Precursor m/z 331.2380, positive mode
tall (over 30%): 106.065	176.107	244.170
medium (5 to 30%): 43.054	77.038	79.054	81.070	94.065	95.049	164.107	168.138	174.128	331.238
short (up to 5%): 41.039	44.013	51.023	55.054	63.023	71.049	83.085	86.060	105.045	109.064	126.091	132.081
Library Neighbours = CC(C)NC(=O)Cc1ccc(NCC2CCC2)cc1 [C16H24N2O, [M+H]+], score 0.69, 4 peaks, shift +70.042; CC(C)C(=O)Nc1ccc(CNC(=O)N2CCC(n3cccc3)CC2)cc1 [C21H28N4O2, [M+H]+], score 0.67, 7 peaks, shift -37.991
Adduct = [M+H]+
Candidate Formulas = C20H30N2O2 (0.0 ppm), C13H30N8S (-2.1 ppm), C15H31ClN6 (+2.6 ppm), C13H27FN8O (+4.7 ppm); 7 CHNOPSFCl formulas within 5 ppm
Formula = C20H30N2O2
Precursor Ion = C20H31N2O2+
Fragments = 244.170 C16H22NO+; 176.107 C11H14NO+; 174.128 C12H16N+; 168.138 C10H18NO+; 164.107 C10H14NO+; 106.065 C7H8N+; 79.054 C6H7+; 43.054 C3H7+
Diagnostic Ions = 77.038 = phenyl
Smiles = CC(C)NC(=O)C1(c2ccc(NC(=O)C(C)C)cc2)CCCCC1
Instrument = Orbitrap ID-X, MSn scans merged into one pseudo-MS2
Collision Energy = stepped or merged NCE 20/30/40/60
